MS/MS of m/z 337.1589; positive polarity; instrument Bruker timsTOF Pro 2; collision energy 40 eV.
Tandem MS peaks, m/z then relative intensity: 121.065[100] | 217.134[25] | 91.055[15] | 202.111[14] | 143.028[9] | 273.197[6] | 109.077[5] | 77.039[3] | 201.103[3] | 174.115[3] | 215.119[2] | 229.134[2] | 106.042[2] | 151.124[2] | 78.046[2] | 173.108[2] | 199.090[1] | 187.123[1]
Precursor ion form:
[M+H]+
Formula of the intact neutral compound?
C17H24N2O3S
Structure, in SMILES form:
c1(C)nc(S(=O)(=O)Cc2cccc(OC)c2)n(CCCC)c1C
